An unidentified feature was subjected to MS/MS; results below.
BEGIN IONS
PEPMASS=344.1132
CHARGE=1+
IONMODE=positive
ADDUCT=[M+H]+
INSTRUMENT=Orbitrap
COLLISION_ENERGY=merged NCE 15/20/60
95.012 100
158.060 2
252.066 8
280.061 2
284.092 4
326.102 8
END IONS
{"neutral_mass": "343.1056", "precursor_ion": "C18H18NO6+", "fragments": "326.102 C18H16NO5+, 284.092 C16H14NO4+, 252.066 C15H10NO3+, 95.012 C5H3O2+", "neutral_losses": "H2O (water) to 326.102", "formula": "C18H17NO6", "rdbe": "11", "groups": "ester, lactam, ketone, alcohol, benzene ring, furan", "name": "ethyl {3-[2-(furan-2-yl)-2-oxoethyl]-3-hydroxy-2-oxo-2,3-dihydro-1H-indol-1-yl}acetate", "smiles": "O(CC)C(=O)CN1C(=O)C(O)(CC(=O)c2ccco2)c2ccccc21"}
